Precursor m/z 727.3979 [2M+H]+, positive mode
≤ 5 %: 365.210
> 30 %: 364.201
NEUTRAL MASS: 363.1947
FORMULA: C22H25N3O2
PRECURSOR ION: C44H51N6O4+
FRAGMENTS: 364.201 C22H26N3O2+
INSTRUMENT: Bruker timsTOF Pro 2
COLLISION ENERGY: 40 eV
CCS: 278.4
